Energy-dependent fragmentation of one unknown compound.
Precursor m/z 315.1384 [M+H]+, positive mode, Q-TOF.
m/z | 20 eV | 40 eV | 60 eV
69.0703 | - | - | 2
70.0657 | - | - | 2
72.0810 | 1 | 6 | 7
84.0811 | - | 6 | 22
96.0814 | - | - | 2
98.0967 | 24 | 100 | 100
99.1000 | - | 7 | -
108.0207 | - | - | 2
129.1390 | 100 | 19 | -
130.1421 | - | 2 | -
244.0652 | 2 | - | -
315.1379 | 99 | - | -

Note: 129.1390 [C7H17N2+] is the top peak at low CE, replaced by 98.0967 [C6H12N+] once the energy is high.
Best-fit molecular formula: C14H22N2O4S. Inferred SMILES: COc1cccc(O)c1S(=O)(=O)N(C)CCN1CCCC1.
